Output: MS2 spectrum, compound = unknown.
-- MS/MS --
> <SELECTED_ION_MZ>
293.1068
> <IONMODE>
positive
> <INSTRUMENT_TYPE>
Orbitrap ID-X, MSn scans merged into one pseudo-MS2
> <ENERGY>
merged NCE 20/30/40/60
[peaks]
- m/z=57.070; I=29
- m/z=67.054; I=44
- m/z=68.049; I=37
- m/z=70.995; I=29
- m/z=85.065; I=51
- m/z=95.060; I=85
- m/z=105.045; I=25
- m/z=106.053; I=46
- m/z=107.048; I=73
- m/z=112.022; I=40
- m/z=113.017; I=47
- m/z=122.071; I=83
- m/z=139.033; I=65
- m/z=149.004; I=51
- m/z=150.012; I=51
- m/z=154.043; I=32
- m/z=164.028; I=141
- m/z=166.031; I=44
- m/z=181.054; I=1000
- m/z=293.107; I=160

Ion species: [M+H]+. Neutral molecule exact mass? 292.0994. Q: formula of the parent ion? C13H17N4O2S+. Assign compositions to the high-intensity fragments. 181.054 C7H9N4S+; 164.028 C7H6N3S+; 139.033 C6H7N2S+. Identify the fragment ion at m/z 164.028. C7H6N3S+. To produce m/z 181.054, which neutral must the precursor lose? C6H8O2. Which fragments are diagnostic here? 57.070 = butyl cation. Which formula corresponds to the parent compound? C13H16N4O2S. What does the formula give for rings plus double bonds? 8. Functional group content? amide, pyrazole, thiazole. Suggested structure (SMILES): Cn1cc(-c2csc(NC(=O)C3CCOCC3)n2)cn1.
